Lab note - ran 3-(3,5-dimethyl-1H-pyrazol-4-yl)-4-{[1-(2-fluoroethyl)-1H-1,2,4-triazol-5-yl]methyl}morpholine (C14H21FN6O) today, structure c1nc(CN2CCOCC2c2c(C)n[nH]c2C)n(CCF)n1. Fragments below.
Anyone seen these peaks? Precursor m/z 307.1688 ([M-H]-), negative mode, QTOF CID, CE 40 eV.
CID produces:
Mz = 95.060; abundance = 5.3
Mz = 95.062; abundance = 9.2
Mz = 107.060; abundance = 2.6
Mz = 108.057; abundance = 2.2
Mz = 119.061; abundance = 5.1
Mz = 136.064; abundance = 100.0
